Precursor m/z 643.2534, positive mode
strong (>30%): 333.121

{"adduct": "[2M+Na]+", "formula": "C18H18N2O3", "precursor_ion": "C36H36N4NaO6+", "instrument": "Bruker timsTOF Pro 2", "collision_energy": "stepped 20/40/60 eV", "ccs": "245.3"}
